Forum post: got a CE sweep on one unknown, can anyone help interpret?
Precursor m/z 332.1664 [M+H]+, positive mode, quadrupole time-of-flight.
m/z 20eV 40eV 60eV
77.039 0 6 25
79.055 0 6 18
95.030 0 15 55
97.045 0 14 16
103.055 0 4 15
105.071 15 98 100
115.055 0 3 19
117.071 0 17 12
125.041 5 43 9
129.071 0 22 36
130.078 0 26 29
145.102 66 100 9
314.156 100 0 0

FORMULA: C19H22FNO3
NAME: 2-(4-fluorophenoxy)-N-{3-hydroxy-2-[(4-methylphenyl)methyl]propyl}acetamide
SMILES: Cc1ccc(CC(CO)CNC(=O)COc2ccc(F)cc2)cc1
